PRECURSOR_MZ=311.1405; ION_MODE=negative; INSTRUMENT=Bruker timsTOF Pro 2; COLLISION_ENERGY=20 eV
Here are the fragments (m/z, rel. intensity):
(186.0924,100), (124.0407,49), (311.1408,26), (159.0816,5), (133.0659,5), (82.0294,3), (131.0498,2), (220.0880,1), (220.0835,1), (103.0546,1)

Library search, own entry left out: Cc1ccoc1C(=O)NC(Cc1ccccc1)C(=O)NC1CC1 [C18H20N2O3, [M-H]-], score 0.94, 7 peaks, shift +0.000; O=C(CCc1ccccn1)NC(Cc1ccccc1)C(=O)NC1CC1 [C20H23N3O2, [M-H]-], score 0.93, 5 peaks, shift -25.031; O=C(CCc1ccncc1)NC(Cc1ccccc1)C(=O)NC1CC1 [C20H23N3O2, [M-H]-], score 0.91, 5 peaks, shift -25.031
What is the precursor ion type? [M-H]-
Neutral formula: C18H20N2O3
Major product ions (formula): 186.0924 C12H12NO-, 159.0816 C11H11O-, 124.0407 C6H6NO2-
Double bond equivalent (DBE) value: 10
Structure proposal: Cc1occc1C(=O)NC(Cc1ccccc1)C(=O)NC1CC1
